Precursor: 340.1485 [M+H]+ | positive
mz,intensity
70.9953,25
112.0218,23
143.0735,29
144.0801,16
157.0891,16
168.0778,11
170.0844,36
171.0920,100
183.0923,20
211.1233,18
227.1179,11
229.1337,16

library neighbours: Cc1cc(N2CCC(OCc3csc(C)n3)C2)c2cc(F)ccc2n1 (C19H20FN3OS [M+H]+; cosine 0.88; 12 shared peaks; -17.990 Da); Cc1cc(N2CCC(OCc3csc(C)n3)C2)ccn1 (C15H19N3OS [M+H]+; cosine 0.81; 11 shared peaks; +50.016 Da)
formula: C19H21N3OS
fragments: 183.0923 C12H11N2+; 171.0920 C11H11N2+; 170.0844 C11H10N2+; 143.0735 C10H9N+; 112.0218 C5H6NS+
smiles: Cc1cc(N2CCC(OCc3csc(C)n3)C2)c2ccccc2n1
name: 2-methyl-4-{3-[(2-methyl-1,3-thiazol-4-yl)methoxy]pyrrolidin-1-yl}quinoline
instrument: Bruker timsTOF Pro 2
collision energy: 60 eV
ccs: 180.8
